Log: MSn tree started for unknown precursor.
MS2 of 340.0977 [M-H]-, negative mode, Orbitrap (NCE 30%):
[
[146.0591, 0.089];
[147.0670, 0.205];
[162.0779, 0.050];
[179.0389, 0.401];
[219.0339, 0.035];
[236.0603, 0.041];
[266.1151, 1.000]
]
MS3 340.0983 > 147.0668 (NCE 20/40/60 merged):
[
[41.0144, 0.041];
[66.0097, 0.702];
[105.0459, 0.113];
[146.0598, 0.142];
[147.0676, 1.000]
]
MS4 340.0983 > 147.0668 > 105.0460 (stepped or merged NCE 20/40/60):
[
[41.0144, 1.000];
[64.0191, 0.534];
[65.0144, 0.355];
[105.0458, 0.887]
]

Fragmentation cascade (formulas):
C15H14N7OS- -(C8H7N3OS)-> C7H7N4- -(CH2N2)-> C6H5N2-
Formula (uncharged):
C15H15N7OS
SMILES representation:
Cc1cc(C)n2nc(SCC(=O)NN=Cc3cccnc3)nc2n1
